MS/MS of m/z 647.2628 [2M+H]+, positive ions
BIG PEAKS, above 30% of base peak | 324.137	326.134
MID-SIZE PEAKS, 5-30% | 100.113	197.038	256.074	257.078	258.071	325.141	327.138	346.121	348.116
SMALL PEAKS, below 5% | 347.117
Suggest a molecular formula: C17H22ClNO3. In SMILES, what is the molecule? CC(C1CC1)N(C)C(=O)Cc1cc(Cl)c2c(c1)OCCCO2. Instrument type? Bruker timsTOF Pro 2. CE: 20/40/60 eV combined. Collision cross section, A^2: 248.2.
